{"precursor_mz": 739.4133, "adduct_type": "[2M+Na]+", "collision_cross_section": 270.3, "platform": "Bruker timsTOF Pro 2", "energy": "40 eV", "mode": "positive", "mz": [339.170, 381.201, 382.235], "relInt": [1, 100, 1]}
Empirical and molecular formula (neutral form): C18H26N6O2
Annotated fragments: 381.201 C18H26N6NaO2+
